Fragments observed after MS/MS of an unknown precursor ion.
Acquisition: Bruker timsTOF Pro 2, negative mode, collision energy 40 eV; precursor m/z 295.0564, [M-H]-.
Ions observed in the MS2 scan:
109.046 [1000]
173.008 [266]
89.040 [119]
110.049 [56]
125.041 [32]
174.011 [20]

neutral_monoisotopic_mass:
296.0631
Can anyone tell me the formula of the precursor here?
C13H12FN2O3S-
Exercise: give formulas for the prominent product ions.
173.008 C7H6FO2S-, 109.046 C7H6F-, 89.040 C7H5-
State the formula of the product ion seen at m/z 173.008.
C7H6FO2S-
Seeing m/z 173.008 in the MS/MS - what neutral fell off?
C6H6N2O
Which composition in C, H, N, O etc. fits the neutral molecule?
C13H13FN2O3S
Rings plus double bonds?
8
Which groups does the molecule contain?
sulfonamide; benzene ring; aryl fluoride
SMILES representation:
C1(c2conc2NS(=O)(=O)c2ccc(C)c(F)c2)CC1
Substance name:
N-(4-cyclopropyl-1,2-oxazol-3-yl)-3-fluoro-4-methylbenzene-1-sulfonamide
